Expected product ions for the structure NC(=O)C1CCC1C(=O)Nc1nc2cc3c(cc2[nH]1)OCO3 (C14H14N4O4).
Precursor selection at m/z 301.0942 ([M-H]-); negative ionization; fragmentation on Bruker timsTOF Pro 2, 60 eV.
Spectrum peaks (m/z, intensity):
strong (over 30%)	132.032, 146.036 [C7H4N3O-], 147.044, 148.051 [C7H6N3O-]
medium (5 to 30%)	96.008 [C4H2NO2-], 118.041 [C6H4N3-], 119.025 [C6H3N2O-], 174.030 [C8H4N3O2-]
weak (up to 5%)	107.025 [C5H3N2O-], 120.032, 120.057 [C6H6N3-], 121.040 [C6H5N2O-], 130.041 [C7H4N3-], 176.046 [C8H6N3O2-]
